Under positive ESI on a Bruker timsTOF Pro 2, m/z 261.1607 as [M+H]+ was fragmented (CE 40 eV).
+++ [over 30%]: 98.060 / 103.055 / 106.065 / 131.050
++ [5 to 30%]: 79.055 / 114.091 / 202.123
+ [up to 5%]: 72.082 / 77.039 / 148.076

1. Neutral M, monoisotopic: 260.1525
2. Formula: C15H20N2O2
3. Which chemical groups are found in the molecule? amide; benzene ring; pyrrolidine
4. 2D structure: CC(=O)NC(CC(=O)N1CCCC1)c1ccccc1
